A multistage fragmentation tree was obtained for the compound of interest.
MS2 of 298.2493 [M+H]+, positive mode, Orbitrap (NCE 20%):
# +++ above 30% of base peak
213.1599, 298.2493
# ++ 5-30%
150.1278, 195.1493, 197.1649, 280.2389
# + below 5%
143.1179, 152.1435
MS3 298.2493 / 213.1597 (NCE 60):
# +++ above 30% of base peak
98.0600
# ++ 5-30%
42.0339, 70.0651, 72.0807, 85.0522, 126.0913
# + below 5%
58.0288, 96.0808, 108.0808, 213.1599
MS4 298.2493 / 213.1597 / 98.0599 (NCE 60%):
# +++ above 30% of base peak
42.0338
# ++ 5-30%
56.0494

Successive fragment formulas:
C16H32N3O2+, minus C5H11N gives C11H21N2O2+, minus C6H13NO gives C5H8NO+
Deduce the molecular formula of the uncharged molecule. C16H31N3O2. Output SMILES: CC(C)NC(=O)CN1CCC(O)(CN2CCCCC2)CC1.
